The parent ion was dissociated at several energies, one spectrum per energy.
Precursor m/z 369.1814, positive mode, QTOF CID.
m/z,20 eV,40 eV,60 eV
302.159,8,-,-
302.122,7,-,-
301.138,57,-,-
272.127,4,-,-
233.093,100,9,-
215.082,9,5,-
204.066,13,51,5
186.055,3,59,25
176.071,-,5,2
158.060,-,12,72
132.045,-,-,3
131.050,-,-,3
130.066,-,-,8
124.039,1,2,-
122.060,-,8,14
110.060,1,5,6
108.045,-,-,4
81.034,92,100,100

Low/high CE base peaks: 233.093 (C12H13N2O3+) / 81.034 (C5H5O+).
1. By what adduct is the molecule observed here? [M+H]+
2. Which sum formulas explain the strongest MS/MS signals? 233.093 C12H13N2O3+, 204.066 C11H10NO3+, 186.055 C11H8NO2+, 158.060 C10H8NO+, 122.060 C7H8NO+, 81.034 C5H5O+
3. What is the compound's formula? C21H24N2O4
4. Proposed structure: O=C(Nc1ccccc1OC1CCCC1)C1CC(=O)N(Cc2ccco2)C1
